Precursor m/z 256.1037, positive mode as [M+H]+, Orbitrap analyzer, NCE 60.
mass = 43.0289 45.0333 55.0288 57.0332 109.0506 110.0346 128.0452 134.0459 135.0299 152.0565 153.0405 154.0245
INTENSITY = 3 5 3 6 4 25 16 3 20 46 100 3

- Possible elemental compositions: C7H15F2N5OS (-0.4 ppm), C9H21NO3S2 (+0.5 ppm), C9H13N5O4 (-1.3 ppm), C11H20Cl2FN (+2.9 ppm); 7 CHNOPSFCl formulas within 5 ppm
- Identify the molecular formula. C9H13N5O4
- Deduce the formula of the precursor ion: C9H14N5O4+
- Loss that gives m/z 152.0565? C4H8O3
- List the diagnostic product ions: 152.0565 = protonated guanine
- What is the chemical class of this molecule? Organoheterocyclic compounds > Imidazopyrimidines > Purines and purine derivatives
- Predicted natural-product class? Alkaloids / Pseudoalkaloids / pteridine alkaloids
- Identify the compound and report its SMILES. Nc1nc(=O)c2ncn(COC(CO)CO)c2[nH]1
- Name: Ganciclovir
- Documented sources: Homo sapiens, Acremonium persicinum
